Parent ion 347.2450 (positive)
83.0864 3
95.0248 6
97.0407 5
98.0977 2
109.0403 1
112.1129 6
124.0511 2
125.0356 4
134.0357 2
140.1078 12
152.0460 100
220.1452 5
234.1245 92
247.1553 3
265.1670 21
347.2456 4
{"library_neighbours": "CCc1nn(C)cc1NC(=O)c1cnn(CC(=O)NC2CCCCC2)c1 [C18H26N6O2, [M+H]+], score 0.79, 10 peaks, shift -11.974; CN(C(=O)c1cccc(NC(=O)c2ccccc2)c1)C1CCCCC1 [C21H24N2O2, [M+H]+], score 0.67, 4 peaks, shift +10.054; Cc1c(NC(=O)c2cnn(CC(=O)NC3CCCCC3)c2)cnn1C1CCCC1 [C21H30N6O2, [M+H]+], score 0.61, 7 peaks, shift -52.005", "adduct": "[M+H]+", "formula": "C19H30N4O2", "fragments": "265.1670 C13H21N4O2+, 234.1245 C12H16N3O2+, 220.1452 C12H18N3O+, 152.0460 C6H6N3O2+, 140.1078 C8H14NO+, 112.1129 C7H14N+, 97.0407 C4H5N2O+, 95.0248 C4H3N2O+", "groups": "amide; piperidine; pyrazole", "smiles": "CC1CCN(C(=O)c2cnn(CC(=O)NC3CCCCC3)c2)C(C)C1", "name": "N-cyclohexyl-2-[4-(2,4-dimethylpiperidine-1-carbonyl)-1H-pyrazol-1-yl]acetamide", "instrument": "Bruker timsTOF Pro 2", "collision_energy": "40 eV", "ccs": "194.9"}
